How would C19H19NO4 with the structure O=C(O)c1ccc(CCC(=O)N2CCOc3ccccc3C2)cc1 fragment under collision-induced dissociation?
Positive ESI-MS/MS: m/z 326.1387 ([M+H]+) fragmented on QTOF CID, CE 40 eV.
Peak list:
mz = 220.0974,149.0606,131.0498,105.0708,150.0921,135.0448,158.0611,133.0659
intensity = 1.00,0.60,0.50,0.49,0.47,0.45,0.31,0.22
assignment = C12H14NO3+,C9H9O2+,C9H7O+,C8H9+,C9H12NO+,C8H7O2+,C10H8NO+,C9H9O+
